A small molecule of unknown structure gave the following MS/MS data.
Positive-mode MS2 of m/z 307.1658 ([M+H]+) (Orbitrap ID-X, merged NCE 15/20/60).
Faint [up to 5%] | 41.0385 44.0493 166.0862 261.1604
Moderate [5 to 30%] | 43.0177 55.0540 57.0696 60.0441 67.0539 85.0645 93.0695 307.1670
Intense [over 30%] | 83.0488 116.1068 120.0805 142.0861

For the [M+H]+ case the neutral comes to 307.1658 - 1.0073 = 306.1585 Da.
Tolerance 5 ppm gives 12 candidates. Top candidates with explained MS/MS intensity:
C9H22N8O2S -0.4 ppm, 100%
C16H22N2O4 +1.8 ppm, 100%
C13H23FN2O5 -1.9 ppm, 88%
C14H24F2N2OS +2.6 ppm, 89%
C11H23ClN6O2 +4.6 ppm, 87%
Fragment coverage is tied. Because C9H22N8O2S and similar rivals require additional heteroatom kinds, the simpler C16H22N2O4 is chosen (+1.8 ppm; RDBE 7).
Assign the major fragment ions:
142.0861 C7H12NO2+, loss of C9H11NO2
120.0805 C8H10N+, loss of C8H13NO4
116.1068 C6H14NO+, loss of C10H9NO3
83.0488 C5H7O+, loss of C11H16N2O3
67.0539 C5H7+, loss of C11H16N2O4
57.0696 C4H9+, loss of C12H14N2O4; butyl cation
55.0540 C4H7+, loss of C12H16N2O4
Bond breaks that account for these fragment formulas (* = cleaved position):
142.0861 *C(=O)N(C)C1CCOCC1
120.0805 *NC(*)c1cccc(C)c1
116.1068 *N(C)C1CCOCC1
83.0488 *C1CCOCC1
Spectrum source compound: Cc1cccc(C(NC(=O)N(C)C2CCOCC2)C(=O)O)c1, C16H22N2O4.
